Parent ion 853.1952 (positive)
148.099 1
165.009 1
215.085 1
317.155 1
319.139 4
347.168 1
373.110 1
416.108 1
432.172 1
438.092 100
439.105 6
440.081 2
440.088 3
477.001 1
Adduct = [2M+Na]+
Formula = C20H21N3O3S2
Rdbe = 12
Smiles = O=C(NCCCO)c1ccc(CSc2nc3sc4c(c3c(=O)[nH]2)CCC4)cc1
Instrument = Bruker timsTOF Pro 2
Collision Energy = 20/40/60 eV combined
Ccs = 276.1
